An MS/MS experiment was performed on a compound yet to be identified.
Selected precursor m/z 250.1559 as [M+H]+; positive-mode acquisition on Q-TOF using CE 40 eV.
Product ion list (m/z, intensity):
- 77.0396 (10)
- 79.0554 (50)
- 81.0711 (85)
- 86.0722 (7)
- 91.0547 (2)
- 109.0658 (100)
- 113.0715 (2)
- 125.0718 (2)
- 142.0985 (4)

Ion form [M+H]+; neutral M computed as 250.1559 - 1.0073 = 249.1486.
Q: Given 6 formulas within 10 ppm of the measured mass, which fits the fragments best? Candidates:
C10H20FN3O3 -1.0 ppm, 99%
C11H24NO3P -3.0 ppm, 37%
C13H19N3O2 +3.6 ppm, 100%
C10H23N3O2S -9.9 ppm, 37%
Top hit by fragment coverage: C13H19N3O2 [+3.6 ppm, RDBE 6]
Identify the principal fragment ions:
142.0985 C6H12N3O+, loss of C7H8O
109.0658 C7H9O+, loss of C6H11N3O
86.0722 C3H8N3+, loss of C10H12O2
81.0711 C6H9+, loss of C7H11N3O2
79.0554 C6H7+, loss of C7H13N3O2
77.0396 C6H5+, loss of C7H15N3O2
Structural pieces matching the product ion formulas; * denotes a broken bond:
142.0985 *NCCc1noc(CC)n1
109.0658 *C(=O)C1C2CCCC21
81.0711 *C1C2CCCC12
79.0554 *C1C2CCCC12
Note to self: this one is C12CCCC1C2C(=O)NCCc1noc(CC)n1, C13H19N3O2.
